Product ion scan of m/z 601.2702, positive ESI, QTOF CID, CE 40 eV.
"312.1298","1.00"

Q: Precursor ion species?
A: [2M+Na]+
Q: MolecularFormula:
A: C13H18F3N3O
Q: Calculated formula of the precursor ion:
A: C26H36F6N6NaO2+
